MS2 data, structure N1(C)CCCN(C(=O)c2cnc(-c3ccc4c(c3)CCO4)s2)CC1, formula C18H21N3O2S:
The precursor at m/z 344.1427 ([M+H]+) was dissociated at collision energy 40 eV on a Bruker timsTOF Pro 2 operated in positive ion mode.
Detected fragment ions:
Abundant at m/z 202.033 [C11H8NOS+] / 230.027 [C12H8NO2S+].
Less abundant at m/z 145.053.
